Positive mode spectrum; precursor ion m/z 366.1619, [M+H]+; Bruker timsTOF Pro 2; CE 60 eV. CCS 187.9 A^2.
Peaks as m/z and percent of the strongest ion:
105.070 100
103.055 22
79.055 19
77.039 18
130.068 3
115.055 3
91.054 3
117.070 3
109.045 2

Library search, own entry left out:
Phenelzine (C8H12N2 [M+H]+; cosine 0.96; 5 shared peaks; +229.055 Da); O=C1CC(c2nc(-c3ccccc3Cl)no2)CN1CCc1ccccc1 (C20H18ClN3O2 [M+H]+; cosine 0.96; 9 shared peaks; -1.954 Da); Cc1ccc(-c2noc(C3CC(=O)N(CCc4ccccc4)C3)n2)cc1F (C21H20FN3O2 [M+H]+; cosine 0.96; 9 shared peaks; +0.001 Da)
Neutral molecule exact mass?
365.1540
Proposed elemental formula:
C21H20FN3O2
Assign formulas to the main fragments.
115.055 C9H7+; 105.070 C8H9+; 103.055 C8H7+; 79.055 C6H7+; 77.039 C6H5+
Proper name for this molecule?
4-[3-(4-fluoro-3-methylphenyl)-1,2,4-oxadiazol-5-yl]-1-(2-phenylethyl)pyrrolidin-2-one
Structural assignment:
c1c(-c2noc(C3CC(=O)N(CCc4ccccc4)C3)n2)ccc(F)c1C
